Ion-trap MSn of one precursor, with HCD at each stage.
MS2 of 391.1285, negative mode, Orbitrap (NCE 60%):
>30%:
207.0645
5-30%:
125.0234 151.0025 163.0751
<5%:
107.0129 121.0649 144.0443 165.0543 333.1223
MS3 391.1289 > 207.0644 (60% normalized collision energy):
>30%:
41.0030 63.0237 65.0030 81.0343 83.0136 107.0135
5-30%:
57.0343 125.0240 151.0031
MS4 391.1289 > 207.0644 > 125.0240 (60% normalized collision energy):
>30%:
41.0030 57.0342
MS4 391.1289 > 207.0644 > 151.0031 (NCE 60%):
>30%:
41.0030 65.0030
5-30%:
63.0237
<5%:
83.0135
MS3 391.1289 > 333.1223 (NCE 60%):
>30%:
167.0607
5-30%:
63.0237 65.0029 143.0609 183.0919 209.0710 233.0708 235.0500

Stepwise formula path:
C22H19N2O5- -(C2H2O2)-> C20H17N2O3-
{"adduct": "[M-H]-", "formula": "C22H20N2O5", "smiles": "CC1(C)CC(=O)c2c(O)cc(OCC(=O)Nc3cccc4ncccc34)cc2O1"}
